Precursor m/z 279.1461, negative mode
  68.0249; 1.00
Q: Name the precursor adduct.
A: [M-H]-
Q: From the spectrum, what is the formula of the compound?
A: C13H20N4O3
Q: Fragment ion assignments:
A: 68.0249 C2H2N3-
Q: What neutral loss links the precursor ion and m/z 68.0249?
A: C11H17NO3
Q: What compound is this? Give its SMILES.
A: O=C(O)CCC1CCCN(C(=O)CCn2cncn2)C1
Q: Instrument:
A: Orbitrap ID-X
Q: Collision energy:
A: NCE 60%
